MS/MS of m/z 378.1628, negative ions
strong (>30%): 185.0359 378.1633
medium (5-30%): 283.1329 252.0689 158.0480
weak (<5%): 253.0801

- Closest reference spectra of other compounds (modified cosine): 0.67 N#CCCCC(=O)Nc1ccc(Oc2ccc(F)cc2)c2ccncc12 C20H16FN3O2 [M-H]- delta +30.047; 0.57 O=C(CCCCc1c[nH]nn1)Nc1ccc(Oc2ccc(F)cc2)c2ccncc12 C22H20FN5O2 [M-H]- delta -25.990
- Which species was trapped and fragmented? [M-H]-
- Which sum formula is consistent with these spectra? C22H22FN3O2
- Fragmentation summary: 283.1329 C16H17N3O2-; 185.0359 C10H5N2O2-; 158.0480 C9H6N2O-
- Tentative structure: CC1CC(C(=O)Nc2ccc(Oc3ccc(F)cc3)c3ccncc23)CCN1
- Which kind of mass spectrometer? Bruker timsTOF Pro 2
- CE: 40 eV
- Collision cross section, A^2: 199.9
